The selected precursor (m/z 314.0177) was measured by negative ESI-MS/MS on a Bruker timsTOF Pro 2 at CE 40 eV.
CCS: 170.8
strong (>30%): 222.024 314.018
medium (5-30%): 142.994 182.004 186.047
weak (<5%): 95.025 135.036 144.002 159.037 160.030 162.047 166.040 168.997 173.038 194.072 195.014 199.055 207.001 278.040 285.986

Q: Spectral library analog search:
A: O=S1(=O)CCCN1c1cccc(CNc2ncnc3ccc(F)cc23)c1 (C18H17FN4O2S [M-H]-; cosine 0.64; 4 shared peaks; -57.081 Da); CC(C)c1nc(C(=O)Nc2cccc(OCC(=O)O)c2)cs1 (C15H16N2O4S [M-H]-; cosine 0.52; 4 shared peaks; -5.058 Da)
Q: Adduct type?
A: [M-H]-
Q: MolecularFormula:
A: C12H11ClFN3O2S
Q: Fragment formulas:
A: 285.986 C10H6ClFN3O2S-; 278.040 C12H9FN3O2S-; 173.038 C6H9N2O2S-
Q: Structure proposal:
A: O=S(=O)(Nc1ccc(F)c(Cl)c1)c1cnc2n1CCC2
